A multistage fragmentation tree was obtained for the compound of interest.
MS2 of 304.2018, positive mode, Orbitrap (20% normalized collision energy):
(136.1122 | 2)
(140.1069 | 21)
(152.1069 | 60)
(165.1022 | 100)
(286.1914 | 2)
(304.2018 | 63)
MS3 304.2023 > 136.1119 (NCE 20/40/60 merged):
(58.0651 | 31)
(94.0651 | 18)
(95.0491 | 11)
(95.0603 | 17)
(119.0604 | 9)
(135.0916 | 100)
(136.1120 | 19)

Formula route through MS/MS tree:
C17H26N3O2+ -(C8H12N2O2)-> C9H14N+
Question: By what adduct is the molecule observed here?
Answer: [M+H]+
Question: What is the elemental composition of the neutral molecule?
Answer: C17H25N3O2
Question: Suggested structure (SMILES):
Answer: Cn1nccc1C1OCCC1CN1CC2CC3CC2C1C3O
